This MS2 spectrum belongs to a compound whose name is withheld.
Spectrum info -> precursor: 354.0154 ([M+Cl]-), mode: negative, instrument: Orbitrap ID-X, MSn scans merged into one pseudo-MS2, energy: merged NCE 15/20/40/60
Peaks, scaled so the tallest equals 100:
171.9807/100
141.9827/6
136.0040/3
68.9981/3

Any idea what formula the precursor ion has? C12H14Cl2NO7-. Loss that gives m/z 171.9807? C6H11ClO4. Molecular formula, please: C12H14ClNO7. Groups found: alcohol, nitro, glycoside, benzene ring, aryl chloride. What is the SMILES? C1(C)OC(Oc2ccc([N+](=O)[O-])cc2Cl)C(O)C(O)C1O.
